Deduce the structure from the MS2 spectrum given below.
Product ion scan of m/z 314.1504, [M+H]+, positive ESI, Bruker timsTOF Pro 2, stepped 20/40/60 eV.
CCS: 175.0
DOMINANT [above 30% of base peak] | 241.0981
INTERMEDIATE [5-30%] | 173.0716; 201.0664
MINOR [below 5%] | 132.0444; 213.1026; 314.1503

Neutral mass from [M+H]+: 314.1504 - 1.0073 = 313.1431 Da.
Against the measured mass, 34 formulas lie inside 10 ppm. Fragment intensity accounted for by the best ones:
C9H21ClFN7O2 +0.6 ppm, 99%
C8H21FN7O3P +1.2 ppm, 99%
C17H19N3O3 +1.5 ppm, 100%
C9H23N5O5S +3.6 ppm, 99%
C10H16FN9O2 +6.5 ppm, 100%
Rather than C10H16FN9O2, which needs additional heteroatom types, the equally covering C17H19N3O3 is selected (+1.5 ppm, RDBE 10).
What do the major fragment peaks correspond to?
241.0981 C14H13N2O2+, loss of C3H7NO
213.1026 C13H13N2O+, loss of C4H7NO2
201.0664 C11H9N2O2+, loss of C6H11NO
173.0716 C10H9N2O+, loss of C7H11NO2
Fragment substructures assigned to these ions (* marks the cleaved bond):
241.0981 *C(=O)CCc1nc2ccccc2c(=O)n1C1CC1
213.1026 *CCc1nc2ccccc2c(=O)n1C1CC1
201.0664 *C(=O)CCc1nc2ccccc2c(=O)n1*
173.0716 *CCc1nc2ccccc2c(=O)n1*
Confirmed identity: 3-cyclopropyl-2-[3-(3-hydroxyazetidin-1-yl)-3-oxopropyl]-3,4-dihydroquinazolin-4-one, C17H19N3O3, c1cccc2nc(CCC(=O)N3CC(O)C3)n(C3CC3)c(=O)c12
